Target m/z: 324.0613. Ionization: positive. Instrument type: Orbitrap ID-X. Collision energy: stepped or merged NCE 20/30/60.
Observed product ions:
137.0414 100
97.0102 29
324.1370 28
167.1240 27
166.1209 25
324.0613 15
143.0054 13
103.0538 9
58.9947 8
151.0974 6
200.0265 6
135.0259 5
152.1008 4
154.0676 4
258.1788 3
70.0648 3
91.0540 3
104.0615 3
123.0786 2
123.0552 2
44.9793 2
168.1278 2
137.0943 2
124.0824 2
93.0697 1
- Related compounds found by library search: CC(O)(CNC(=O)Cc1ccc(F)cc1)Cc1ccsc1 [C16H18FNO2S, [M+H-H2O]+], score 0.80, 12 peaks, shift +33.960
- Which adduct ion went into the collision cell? [M+H-H2O]+
- Monoisotopic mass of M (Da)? 341.0653
- Which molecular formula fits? C16H17ClFNO2S
- Candidate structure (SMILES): CC(O)(CNC(=O)Cc1c(F)cccc1Cl)Cc1ccsc1
